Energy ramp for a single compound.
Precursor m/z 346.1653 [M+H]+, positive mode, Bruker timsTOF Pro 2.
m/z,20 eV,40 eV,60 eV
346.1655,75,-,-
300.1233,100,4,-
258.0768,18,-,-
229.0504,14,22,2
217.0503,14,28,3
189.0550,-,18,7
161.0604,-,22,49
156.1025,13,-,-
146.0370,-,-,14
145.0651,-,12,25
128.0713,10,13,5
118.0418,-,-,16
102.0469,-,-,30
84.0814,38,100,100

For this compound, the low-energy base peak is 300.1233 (C17H18NO4+) and the high-energy base peak is 84.0814 (C5H10N+).
- Which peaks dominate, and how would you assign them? 300.1233 C17H18NO4+, 258.0768 C14H12NO4+, 229.0504 C13H9O4+, 217.0503 C12H9O4+, 189.0550 C11H9O3+, 161.0604 C10H9O2+, 156.1025 C8H14NO2+, 146.0370 C9H6O2+
- Suggest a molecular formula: C19H23NO5
- Connectivity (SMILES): CCOC1CCCN(C(=O)Cc2cc(=O)oc3cc(OC)ccc23)C1
